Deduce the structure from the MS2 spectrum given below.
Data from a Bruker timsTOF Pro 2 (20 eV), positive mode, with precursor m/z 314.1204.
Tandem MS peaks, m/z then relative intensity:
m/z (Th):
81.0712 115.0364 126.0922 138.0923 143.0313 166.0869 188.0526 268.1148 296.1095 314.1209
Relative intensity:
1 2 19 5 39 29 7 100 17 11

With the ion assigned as [M+H]+, the free molecule has mass 314.1204 - 1.0073 = 313.1131.
Taking C15H17F2NO4 from the 43 candidates at 10 ppm (+1.8 ppm error, RDBE 7).
Main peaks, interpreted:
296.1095 C15H16F2NO3+, loss of water (H2O)
268.1148 C14H16F2NO2+, loss of formic acid (or H2O + CO) (CH2O2)
188.0526 C8H8F2NO2+, loss of C7H10O2
143.0313 C7H5F2O+, loss of C8H13NO3
126.0922 C7H12NO+, loss of C8H6F2O3
For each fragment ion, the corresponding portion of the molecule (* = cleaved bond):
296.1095 *C(=O)C1CCC(NC(=O)COc2ccc(F)cc2F)CC1
268.1148 *C1CCC(NC(=O)COc2ccc(F)cc2F)CC1
188.0526 *NC(=O)COc1ccc(F)cc1F
143.0313 *COc1ccc(F)cc1F
The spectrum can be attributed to 4-[2-(2,4-difluorophenoxy)acetamido]cyclohexane-1-carboxylic acid, C15H17F2NO4, O=C(COc1ccc(F)cc1F)NC1CCC(C(=O)O)CC1.
